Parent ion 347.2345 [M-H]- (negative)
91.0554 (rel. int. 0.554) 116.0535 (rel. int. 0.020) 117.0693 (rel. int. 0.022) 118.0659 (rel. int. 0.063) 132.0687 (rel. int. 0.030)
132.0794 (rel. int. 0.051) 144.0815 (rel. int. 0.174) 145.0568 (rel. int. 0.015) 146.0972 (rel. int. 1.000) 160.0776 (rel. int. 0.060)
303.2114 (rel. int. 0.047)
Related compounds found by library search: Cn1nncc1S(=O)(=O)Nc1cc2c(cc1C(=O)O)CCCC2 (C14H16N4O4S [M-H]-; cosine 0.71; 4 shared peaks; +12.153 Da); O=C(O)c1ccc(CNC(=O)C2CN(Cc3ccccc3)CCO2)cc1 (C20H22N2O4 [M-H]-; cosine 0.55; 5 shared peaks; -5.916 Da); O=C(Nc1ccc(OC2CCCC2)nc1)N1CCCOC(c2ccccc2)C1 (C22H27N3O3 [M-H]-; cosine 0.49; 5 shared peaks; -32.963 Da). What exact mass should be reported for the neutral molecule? 348.2413. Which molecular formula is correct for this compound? C20H32N2O3. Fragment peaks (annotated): 160.0776 C10H10NO-, 146.0972 C10H12N-, 144.0815 C10H10N-, 118.0659 C8H8N-, 91.0554 C7H7-. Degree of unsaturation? 6. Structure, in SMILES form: Cc1ccc(CN(CCO)C(=O)NCC2CCOC2C(C)(C)C)cc1. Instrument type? Bruker timsTOF Pro 2. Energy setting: 40 eV. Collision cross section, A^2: 194.6.
